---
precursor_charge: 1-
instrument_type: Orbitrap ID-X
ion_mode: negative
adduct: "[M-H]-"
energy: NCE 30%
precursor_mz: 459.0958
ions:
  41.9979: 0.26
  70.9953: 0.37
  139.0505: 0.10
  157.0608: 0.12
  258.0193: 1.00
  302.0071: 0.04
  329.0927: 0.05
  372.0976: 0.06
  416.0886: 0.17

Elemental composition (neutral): C18H19F3N4O5S
Which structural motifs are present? carboxylic acid; amide; urea; benzene ring; thiazole; trifluoromethyl
Give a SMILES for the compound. Cc1nc(-c2ccc(OC(F)(F)F)cc2)sc1C(=O)NC(CCCNC(N)=O)C(=O)O
